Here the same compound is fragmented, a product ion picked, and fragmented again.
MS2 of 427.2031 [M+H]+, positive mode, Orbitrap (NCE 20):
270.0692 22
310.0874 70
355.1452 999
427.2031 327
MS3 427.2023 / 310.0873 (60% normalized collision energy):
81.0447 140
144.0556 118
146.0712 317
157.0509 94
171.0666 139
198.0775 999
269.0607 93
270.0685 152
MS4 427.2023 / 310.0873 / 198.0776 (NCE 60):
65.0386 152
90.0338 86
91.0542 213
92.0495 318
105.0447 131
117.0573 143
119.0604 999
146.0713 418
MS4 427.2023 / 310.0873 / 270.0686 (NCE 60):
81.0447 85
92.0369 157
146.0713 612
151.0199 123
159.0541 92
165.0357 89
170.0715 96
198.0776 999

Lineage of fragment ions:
C20H27N8OS+, minus C6H15NO gives C14H12N7S+, minus C4H4N2S gives C10H8N5+
C20H27N8OS+, minus C6H15NO gives C14H12N7S+, minus C2H2N gives C12H10N6S+
FORMULA: C20H26N8OS
CLASS: Imidazopyrazines
SMILES: CCN(Cc1cc(Nc2nc(C)cn3c(-c4cn[nH]c4)cnc23)sn1)C(C)(C)CO
